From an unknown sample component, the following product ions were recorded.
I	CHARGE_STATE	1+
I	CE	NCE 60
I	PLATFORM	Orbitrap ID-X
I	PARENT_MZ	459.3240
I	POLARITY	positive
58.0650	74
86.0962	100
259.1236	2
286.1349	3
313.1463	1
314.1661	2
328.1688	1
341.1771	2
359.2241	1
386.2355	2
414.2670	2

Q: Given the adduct [M+H]+, what is the neutral mass? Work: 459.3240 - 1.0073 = 458.3167 Da.
Even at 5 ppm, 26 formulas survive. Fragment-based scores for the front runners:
C21H44F2N2O6 0.0 ppm, 43%
C28H38N6 +2.0 ppm, 46%
C20H39F5N6 +2.4 ppm, 44%
C22H45F3N2O2S +2.9 ppm, 44%
C20H42N8O2S +3.4 ppm, 44%
Fragment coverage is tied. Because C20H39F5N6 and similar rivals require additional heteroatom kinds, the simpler C28H38N6 is chosen (+2.0 ppm; RDBE 13).
Peak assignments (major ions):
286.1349 C19H16N3+, loss of C9H23N3
86.0962 C5H12N+, loss of C23H27N5
58.0650 C3H8N+, loss of C25H31N5; dimethyliminium
In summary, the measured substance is Cc1cc(NCCCN(C)C)c2ccc3c(ccc4c(NCCCN(C)C)cc(C)nc43)c2n1, of composition C28H38N6.
